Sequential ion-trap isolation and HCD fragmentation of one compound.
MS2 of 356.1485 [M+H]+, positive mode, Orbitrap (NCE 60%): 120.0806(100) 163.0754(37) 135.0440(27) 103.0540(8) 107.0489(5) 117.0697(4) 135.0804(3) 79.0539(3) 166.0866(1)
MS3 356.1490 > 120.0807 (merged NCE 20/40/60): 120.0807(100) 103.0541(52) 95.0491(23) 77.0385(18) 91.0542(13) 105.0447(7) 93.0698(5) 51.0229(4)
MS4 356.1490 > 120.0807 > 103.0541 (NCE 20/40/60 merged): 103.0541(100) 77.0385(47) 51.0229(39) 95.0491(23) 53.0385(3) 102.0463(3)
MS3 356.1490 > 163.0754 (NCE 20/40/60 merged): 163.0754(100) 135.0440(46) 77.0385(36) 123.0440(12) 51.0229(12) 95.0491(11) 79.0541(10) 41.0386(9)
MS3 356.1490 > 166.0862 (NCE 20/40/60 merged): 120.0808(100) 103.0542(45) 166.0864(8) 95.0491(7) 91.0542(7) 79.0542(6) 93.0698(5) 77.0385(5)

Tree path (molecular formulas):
C20H22NO5+ -(C12H12O5)-> C8H10N+ -(H3N)-> C8H7+
C20H22NO5+ -(C10H11NO3)-> C10H11O2+
C20H22NO5+ -(C11H10O3)-> C9H12NO2+
Formula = C20H21NO5
Class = Organic acids and derivatives > Carboxylic acids and derivatives
Smiles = O=C(Cc1ccc2c(c1)OCCCO2)NC(Cc1ccccc1)C(=O)O
